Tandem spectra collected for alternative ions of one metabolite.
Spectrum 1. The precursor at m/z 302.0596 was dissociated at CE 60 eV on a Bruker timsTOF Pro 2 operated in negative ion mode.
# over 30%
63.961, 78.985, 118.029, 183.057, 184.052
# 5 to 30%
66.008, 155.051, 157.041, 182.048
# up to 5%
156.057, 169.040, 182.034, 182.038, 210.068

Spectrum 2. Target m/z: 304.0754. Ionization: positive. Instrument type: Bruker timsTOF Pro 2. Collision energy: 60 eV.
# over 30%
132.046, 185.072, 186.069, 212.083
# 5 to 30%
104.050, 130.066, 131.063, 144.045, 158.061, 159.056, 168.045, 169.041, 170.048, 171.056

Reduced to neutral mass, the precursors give 303.0669 from 302.0596 as [M-H]-; 303.0681 from 304.0754 as [M+H]+.
1. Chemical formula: C14H13N3O3S
2. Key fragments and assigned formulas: from the [M+H]+ precursor, 212.083 C12H10N3O+; 171.056 C10H7N2O+; 170.048 C10H6N2O+; 169.041 C10H5N2O+
3. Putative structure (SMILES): O=S1(=O)CCC(Nc2ncnc3c2oc2ccccc23)C1
